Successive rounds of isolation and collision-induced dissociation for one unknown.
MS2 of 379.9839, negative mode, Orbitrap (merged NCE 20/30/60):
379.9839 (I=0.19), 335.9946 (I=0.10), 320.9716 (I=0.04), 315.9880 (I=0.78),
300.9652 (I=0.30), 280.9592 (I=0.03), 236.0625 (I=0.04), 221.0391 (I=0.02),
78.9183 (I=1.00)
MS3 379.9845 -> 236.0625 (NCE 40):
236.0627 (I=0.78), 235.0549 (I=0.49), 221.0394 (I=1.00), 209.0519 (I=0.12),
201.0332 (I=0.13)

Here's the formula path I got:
C15H9BrF2N3O2- -(CH2BrFO2)-> C14H7FN3-
adduct	[M-H]-
formula	C15H10BrF2N3O2
smiles	Fc1cc(Br)ccc1Nc1c(C(=O)O)cc2c(ncn2C)c1F
